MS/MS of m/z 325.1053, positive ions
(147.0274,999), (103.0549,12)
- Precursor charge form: [M+H]+
- Deduce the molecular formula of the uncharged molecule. C15H20N2O2S2
- Canonical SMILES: C1CN(S(=O)(=O)CC)CCN1Cc1cc2ccccc2s1
- State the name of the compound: 1-[(1-benzothiophen-2-yl)methyl]-4-(ethanesulfonyl)piperazine
- Instrument: Bruker timsTOF Pro 2
- CE: 40 eV
- Collision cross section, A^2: 174.8
